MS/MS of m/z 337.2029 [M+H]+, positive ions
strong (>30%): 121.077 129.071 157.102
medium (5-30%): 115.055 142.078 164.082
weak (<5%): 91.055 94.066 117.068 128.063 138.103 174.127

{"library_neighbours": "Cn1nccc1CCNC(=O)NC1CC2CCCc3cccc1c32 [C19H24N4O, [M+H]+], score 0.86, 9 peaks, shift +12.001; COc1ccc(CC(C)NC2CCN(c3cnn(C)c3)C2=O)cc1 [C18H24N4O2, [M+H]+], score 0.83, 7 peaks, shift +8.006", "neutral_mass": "336.1950", "candidate_formulas": "C20H24N4O (+1.8 ppm), C12H25F5N4O (+2.3 ppm), C16H29FO6 (+2.4 ppm), C18H29N2O2P (-3.1 ppm), C20H32S2 (+3.2 ppm); 26 CHNOPSFCl formulas within 10 ppm", "formula": "C20H24N4O", "precursor_ion": "C20H25N4O+", "groups": "urea, benzene ring, pyrazole", "smiles": "O=C(NCC1CC12CCc1ccccc12)NC1CCc2[nH]ncc2C1", "instrument": "Bruker timsTOF Pro 2", "collision_energy": "40 eV", "ccs": "172.9"}
